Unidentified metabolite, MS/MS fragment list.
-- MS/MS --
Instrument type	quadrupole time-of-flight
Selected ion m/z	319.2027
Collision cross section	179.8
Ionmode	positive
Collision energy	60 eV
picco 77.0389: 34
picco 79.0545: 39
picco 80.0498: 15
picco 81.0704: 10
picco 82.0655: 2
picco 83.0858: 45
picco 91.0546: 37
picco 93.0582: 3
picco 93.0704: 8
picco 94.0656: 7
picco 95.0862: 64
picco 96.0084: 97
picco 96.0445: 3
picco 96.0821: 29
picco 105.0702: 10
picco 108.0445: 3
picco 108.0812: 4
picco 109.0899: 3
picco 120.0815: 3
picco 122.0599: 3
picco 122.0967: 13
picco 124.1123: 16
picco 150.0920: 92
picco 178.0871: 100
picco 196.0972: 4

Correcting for [M+H]+, the parent compound comes out at 319.2027 - 1.0073 = 318.1954 Da.
The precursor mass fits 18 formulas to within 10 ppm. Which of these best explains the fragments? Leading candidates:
C11H26N8OS +1.2 ppm, 80%
C18H26N2O3 +3.4 ppm, 95%
C13H27ClN6O +6.1 ppm, 67%
C12H27N6O2P +6.6 ppm, 80%
C11H23FN8O2 +8.2 ppm, 79%
Final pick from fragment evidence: C18H26N2O3, at +3.4 ppm, RDBE 7.
Fragment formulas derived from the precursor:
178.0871 C10H12NO2+, loss of C8H15NO
150.0920 C9H12NO+, loss of C9H15NO2
96.0084 C4H2NO2+, loss of C14H25NO
95.0862 C7H11+, loss of C11H16N2O3
83.0858 C6H11+, loss of C12H16N2O3
Matched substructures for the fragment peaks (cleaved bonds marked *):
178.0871 *C(=O)c1coc(C2CCCCC2)n1
150.0920 *c1coc(C2CCCCC2)n1
96.0084 *C(=O)c1coc(*)n1
83.0858 *C1CCCCC1
The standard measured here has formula C18H26N2O3 and structure O=C(c1coc(C2CCCCC2)n1)N1CCCC1C1CCCO1.
Isomers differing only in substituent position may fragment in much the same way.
